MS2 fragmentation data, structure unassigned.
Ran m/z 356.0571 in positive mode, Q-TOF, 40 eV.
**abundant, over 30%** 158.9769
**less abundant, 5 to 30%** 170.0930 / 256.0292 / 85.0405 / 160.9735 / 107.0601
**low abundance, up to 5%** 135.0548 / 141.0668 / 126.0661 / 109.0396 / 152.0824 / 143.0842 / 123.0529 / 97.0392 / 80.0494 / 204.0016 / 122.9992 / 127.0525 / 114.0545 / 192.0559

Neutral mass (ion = [M+H]+): 356.0571 - 1.0073 = 355.0498 Da.
Taking C15H15Cl2N3O3 from the 129 candidates at 10 ppm (+2.2 ppm error, RDBE 9).
Assigned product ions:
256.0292 C12H12Cl2NO+, loss of C3H4N2O2
170.0930 C7H12N3O2+, loss of C8H4Cl2O
158.9769 C7H5Cl2+, loss of C8H11N3O3
141.0668 C6H9N2O2+, loss of C9H7Cl2NO
135.0548 C7H7N2O+, loss of C8H9Cl2NO2
107.0601 C6H7N2+, loss of C9H9Cl2NO3
85.0405 C3H5N2O+, loss of C12H11Cl2NO2
Structural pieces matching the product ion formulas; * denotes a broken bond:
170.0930 *NC1COCC1Oc1cn[nH]c1
158.9769 *Cc1cccc(Cl)c1Cl
141.0668 *COCC(*)Oc1cn[nH]c1
85.0405 *Oc1cn[nH]c1
Answer: 2-(2,3-dichlorophenyl)-N-[(3S,4S)-4-(1H-pyrazol-4-yloxy)oxolan-3-yl]acetamide; C15H15Cl2N3O3; O=C(Cc1cccc(Cl)c1Cl)NC1COCC1Oc1cn[nH]c1
